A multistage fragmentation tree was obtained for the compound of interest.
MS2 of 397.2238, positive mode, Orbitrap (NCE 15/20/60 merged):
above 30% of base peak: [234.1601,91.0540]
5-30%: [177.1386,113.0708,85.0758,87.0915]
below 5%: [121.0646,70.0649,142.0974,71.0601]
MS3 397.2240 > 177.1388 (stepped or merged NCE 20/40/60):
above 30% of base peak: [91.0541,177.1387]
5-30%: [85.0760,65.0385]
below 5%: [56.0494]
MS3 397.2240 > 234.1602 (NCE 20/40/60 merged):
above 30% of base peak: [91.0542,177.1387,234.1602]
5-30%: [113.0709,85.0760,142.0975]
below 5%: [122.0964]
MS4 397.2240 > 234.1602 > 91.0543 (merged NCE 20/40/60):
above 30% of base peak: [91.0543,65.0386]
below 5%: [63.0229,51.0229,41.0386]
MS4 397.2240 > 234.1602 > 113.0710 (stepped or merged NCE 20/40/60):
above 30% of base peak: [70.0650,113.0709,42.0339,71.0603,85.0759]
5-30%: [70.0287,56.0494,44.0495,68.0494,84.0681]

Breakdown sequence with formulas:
C22H29N4O3+ -(C11H12N2O3)-> C11H17N2+
C22H29N4O3+ -(C9H9NO2)-> C13H20N3O+ -(C6H13N3O)-> C7H7+
C22H29N4O3+ -(C9H9NO2)-> C13H20N3O+ -(C8H11N)-> C5H9N2O+
Q: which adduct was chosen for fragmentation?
[M+H]+
Neutral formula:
C22H28N4O3
Give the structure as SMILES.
COc1cccc(CNC(=O)N2CCN(C(=O)N(C)Cc3ccccc3)CC2)c1
